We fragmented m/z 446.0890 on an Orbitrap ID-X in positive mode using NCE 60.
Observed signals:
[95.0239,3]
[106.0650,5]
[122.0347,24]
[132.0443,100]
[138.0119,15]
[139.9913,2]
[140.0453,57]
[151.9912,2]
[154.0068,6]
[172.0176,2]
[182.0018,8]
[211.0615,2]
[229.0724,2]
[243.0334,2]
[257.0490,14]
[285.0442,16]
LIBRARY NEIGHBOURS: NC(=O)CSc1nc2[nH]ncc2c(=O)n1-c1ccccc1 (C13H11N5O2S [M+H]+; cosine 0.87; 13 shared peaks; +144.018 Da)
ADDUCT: [M+H]+
CANDIDATE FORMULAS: C13H22F2N5O4PS2 (-0.4 ppm), C20H14F3N5O2S (-0.7 ppm), C13H19F3N5O5PS (+4.6 ppm); 157 CHNOPSFCl formulas within 5 ppm
FORMULA: C20H14F3N5O2S
FRAGMENTS: 285.0442 C13H9N4O2S+; 257.0490 C12H9N4OS+; 132.0443 C8H6NO+; 106.0650 C7H8N+
GROUPS: amide; thioether; benzene ring; pyrazole; pyrimidine; trifluoromethyl
SMILES: O=C(CSc1nc2[nH]ncc2c(=O)n1-c1ccccc1)Nc1cccc(C(F)(F)F)c1
